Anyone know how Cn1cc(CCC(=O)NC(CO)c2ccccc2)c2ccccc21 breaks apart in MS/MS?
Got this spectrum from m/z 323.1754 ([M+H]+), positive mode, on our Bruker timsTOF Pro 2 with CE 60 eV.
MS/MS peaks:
77.0387 13 C6H5+
91.0543 3 C7H7+
103.0544 23 C8H7+
115.0544 5 C9H7+
117.0702 3
127.0545 4 C10H7+
128.0497 8 C9H6N+
143.0735 14 C10H9N+
144.0811 100 C10H10N+
Collision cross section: 170.3
